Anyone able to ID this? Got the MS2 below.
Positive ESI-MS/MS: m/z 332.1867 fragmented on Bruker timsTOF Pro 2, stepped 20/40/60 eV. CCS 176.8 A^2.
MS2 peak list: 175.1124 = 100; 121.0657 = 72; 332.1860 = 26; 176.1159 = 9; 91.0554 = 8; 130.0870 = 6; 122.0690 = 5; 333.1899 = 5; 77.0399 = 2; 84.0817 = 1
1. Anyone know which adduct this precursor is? [M+H]+
2. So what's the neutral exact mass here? 331.1784
3. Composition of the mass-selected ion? C19H26NO4+
4. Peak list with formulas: 175.1124 C12H15O+, 130.0870 C6H12NO2+, 121.0657 C8H9O+, 91.0554 C7H7+
5. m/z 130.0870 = C6H12NO2+
6. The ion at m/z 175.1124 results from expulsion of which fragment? C7H11NO3
7. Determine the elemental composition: C19H25NO4
8. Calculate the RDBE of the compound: 8
9. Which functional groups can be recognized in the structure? carboxylic acid; amide; methoxy; benzene ring; pyrrolidine
10. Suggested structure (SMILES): COc1cccc(C2(C(=O)N3CCC(C)(C(=O)O)C3)CCCC2)c1
